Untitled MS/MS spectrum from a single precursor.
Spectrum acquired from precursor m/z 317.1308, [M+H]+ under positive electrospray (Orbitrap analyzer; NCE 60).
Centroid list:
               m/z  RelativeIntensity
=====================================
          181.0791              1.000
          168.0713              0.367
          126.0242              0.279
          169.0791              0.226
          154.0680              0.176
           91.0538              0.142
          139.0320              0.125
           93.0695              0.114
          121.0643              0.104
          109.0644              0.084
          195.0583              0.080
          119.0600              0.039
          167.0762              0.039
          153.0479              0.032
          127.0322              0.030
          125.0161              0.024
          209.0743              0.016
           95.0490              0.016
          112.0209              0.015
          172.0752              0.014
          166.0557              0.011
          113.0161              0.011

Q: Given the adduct [M+H]+, what is the neutral mass? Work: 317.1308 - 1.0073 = 316.1235 Da.
25 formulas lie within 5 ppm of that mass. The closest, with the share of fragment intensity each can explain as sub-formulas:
C12H21ClN6S -0.5 ppm, 93%
C10H17FN8OS +1.6 ppm, 100%
C17H20N2O2S -3.2 ppm, 100%
Parsimony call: C17H20N2O2S (-3.2 ppm, RDBE 9) beats C10H17FN8OS, which covers the fragments equally but needs more heteroatom kinds.
Annotated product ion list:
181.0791 C9H13N2S+, loss of C8H8O2
169.0791 C8H13N2S+, loss of C9H8O2
168.0713 C8H12N2S+, loss of C9H9O2
154.0680 C8H12NS+, loss of C9H9NO2
126.0242 C5H6N2S+, loss of C12H15O2
Bond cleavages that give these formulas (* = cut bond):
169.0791 *Nc1nc2c(s1)CCC(C)C2
168.0713 *Nc1nc2c(s1)CCC(C)C2
154.0680 *c1nc2c(s1)CCC(C)C2
The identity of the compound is Cc1cccc(OCC(=O)Nc2nc3c(s2)CCC(C)C3)c1, formula C17H20N2O2S.
